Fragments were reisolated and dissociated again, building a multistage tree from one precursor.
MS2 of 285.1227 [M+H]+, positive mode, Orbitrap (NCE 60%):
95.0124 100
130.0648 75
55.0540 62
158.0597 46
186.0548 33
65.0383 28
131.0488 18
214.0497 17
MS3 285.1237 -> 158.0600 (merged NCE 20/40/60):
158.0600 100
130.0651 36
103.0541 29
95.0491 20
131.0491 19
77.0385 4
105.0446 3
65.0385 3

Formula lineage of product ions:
C16H17N2O3+ -(C6H9NO2)-> C10H8NO+
1. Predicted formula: C16H16N2O3
2. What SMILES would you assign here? O=C(Nc1cccc(C(=O)N2CCCC2)c1)c1ccco1
